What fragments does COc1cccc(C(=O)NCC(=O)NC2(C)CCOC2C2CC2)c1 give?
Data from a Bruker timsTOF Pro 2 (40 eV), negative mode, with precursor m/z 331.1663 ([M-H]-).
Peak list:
30-100% at m/z 148.0411 [C8H6NO2-] / 107.0506 [C7H7O-] / 164.0718 [C9H10NO2-] / 190.0512 [C10H8NO3-] / 146.0609 [C9H8NO-] / 188.0586 [C10H8N2O2-] / 131.0370 / 223.1087 [C11H15N2O3-].
5-30% at m/z 331.1684 [C18H23N2O4-] / 207.0785 [C10H11N2O3-] / 92.0274 [C6H4O-] / 147.0324 [C8H5NO2-] / 195.1143 [C10H15N2O2-] / 150.0566 [C8H8NO2-] / 175.0284 / 315.1336 [C17H19N2O4-].
